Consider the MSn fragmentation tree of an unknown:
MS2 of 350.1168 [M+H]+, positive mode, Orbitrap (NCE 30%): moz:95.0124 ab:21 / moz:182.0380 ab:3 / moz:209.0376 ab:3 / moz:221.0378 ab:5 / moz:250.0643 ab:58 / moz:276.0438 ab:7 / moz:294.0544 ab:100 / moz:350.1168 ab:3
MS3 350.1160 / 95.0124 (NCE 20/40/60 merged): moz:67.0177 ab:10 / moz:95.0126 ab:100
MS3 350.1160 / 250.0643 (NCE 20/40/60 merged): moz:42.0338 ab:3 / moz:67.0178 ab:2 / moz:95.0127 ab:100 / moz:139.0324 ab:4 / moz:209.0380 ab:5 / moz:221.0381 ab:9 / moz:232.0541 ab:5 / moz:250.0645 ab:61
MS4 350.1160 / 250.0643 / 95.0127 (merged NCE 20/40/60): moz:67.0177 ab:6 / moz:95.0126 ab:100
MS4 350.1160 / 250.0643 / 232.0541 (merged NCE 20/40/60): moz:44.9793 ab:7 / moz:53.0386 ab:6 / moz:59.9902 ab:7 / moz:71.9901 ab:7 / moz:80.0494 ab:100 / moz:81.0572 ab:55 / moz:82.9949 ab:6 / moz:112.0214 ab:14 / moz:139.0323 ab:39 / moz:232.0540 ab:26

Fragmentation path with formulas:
C16H20N3O4S+, minus C11H17N3O2S gives C5H3O2+
C16H20N3O4S+, minus C5H8O2 gives C11H12N3O2S+, minus C6H9N3S gives C5H3O2+
C16H20N3O4S+, minus C5H8O2 gives C11H12N3O2S+, minus H2O gives C11H10N3OS+
1. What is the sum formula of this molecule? C16H19N3O4S
2. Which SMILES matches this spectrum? CC(C)(C)OC(=O)N1CCc2nc(NC(=O)c3ccoc3)sc2C1
